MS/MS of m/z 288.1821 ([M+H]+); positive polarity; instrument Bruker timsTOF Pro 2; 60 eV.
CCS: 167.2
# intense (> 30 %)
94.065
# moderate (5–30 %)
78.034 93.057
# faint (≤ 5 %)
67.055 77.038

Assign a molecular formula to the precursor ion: C15H22N5O+. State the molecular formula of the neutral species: C15H21N5O. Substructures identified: secondary amine; aniline nitrogen; piperidine. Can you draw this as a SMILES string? Cn1ccc(CNC2CCCN(c3ncc[nH]c3=O)C2)c1. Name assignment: 3-(3-{[(1-methyl-1H-pyrrol-3-yl)methyl]amino}piperidin-1-yl)-1,2-dihydropyrazin-2-one.
